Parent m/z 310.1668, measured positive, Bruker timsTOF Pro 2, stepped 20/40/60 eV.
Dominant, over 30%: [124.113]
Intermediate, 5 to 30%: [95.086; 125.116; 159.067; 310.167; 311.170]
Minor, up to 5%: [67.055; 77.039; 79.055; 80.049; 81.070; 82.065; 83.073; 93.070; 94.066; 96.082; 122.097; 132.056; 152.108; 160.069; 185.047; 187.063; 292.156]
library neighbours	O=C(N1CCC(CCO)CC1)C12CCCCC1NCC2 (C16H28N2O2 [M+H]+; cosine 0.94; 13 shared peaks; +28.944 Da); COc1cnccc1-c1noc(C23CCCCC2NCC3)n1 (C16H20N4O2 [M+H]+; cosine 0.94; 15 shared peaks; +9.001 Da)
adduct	[M+H]+
candidate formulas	C17H19N5O (+1.8 ppm), C16H24ClN3O (-4.1 ppm), C16H23NO5 (+6.1 ppm); 21 CHNOPSFCl formulas within 10 ppm
formula	C17H19N5O
smiles	c1cn2cncc2cc1-c1noc(C23CCCCC2NCC3)n1
name	rac-(3aR,7aS)-3a-(3-{imidazo[1,5-a]pyridin-7-yl}-1,2,4-oxadiazol-5-yl)-octahydro-1H-indole
